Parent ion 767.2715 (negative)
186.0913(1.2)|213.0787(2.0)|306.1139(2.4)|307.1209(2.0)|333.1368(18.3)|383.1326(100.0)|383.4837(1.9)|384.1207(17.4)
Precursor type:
[2M-H]-
So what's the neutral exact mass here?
384.1398
What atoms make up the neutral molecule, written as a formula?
C20H18F2N4O2
Determine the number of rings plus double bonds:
13
Enter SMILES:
CCc1n[nH]c(-c2ccccc2NC(=O)c2ccc(OC3CC3(F)F)cc2)n1
MS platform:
Bruker timsTOF Pro 2
Energy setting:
stepped 20/40/60 eV
Collision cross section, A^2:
258.4
